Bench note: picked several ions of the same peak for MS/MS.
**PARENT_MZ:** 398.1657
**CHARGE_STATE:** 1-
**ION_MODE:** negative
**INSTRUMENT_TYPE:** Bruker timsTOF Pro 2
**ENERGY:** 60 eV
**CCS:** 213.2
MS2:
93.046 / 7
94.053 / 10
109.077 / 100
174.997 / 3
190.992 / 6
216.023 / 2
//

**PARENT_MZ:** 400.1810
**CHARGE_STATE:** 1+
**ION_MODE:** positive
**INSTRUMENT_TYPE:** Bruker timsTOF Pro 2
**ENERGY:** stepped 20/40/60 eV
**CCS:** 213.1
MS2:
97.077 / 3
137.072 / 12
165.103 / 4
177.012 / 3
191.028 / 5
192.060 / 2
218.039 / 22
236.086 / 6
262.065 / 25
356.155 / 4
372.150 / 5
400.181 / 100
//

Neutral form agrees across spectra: 399.1730 from 398.1657 as [M-H]-; 399.1737 from 400.1810 as [M+H]+.
FORMULA: C20H25N5O2S
FRAGMENTS: from the [M+H]+ precursor, 372.150 C18H22N5O2S+; 236.086 C11H14N3OS+; 218.039 C10H8N3OS+; 191.028 C9H7N2OS+; 137.072 C7H9N2O+
SMILES: CCn1nc(C(C)C)cc1C(=O)Nc1ccc2nc(N3CCOCC3)sc2c1
